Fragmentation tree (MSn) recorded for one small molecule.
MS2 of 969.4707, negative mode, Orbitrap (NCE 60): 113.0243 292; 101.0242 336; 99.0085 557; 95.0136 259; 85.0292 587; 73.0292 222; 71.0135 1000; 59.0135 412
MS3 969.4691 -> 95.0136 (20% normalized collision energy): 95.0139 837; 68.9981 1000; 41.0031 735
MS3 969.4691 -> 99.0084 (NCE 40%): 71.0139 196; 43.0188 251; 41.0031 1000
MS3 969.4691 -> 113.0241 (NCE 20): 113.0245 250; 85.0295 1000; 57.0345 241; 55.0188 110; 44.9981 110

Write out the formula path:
C48H73O20- -(C43H70O18)-> C5H3O2-
C48H73O20- -(C44H70O17)-> C4H3O3-
C48H73O20- -(C43H68O17)-> C5H5O3-
Adduct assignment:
[M-H]-
Molecular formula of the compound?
C48H74O20
Give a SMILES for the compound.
CC1(C)CC2C3=CCC4C5(C)CCC(OC6OC(C(=O)O)C(O)C(O)C6OC6OC(CO)C(O)C(O)C6O)C(C)(C)C5CCC4(C)C3(C)C=CC2(C(=O)O)CC1OC1OC(CO)C(O)C(O)C1O
